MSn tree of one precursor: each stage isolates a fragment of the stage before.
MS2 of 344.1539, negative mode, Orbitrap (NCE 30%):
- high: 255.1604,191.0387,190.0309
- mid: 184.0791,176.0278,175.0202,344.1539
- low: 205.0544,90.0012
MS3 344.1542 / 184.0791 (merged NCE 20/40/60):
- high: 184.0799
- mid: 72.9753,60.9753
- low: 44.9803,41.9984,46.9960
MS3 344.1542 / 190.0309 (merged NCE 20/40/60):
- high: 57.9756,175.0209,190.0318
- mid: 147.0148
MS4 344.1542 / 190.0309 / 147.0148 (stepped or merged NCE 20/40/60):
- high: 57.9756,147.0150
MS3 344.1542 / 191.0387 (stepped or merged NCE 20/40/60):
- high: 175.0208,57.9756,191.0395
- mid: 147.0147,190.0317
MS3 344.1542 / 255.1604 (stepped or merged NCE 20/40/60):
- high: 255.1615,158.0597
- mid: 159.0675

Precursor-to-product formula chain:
C17H22N5OS-, minus C8H8N4 gives C9H14NOS-
C17H22N5OS-, minus C9H15NO gives C8H7N4S-
{"adduct": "[M-H]-", "formula": "C17H23N5OS", "smiles": "CC1CCCCC1NC(=O)CSc1nnc(-c2ccccc2)n1N"}
